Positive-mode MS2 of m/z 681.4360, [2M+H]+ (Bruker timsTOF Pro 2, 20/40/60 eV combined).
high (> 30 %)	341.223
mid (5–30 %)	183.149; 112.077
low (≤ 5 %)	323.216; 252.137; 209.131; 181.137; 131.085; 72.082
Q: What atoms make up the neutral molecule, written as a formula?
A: C21H28N2O2
Q: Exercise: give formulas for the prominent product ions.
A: 341.223 C21H29N2O2+; 183.149 C10H19N2O+; 112.077 C6H10NO+; 72.082 C4H10N+
Q: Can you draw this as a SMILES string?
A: N1(C(=O)CC=Cc2ccc(C)cc2)CCC(C(=O)N2CCCC2)CC1
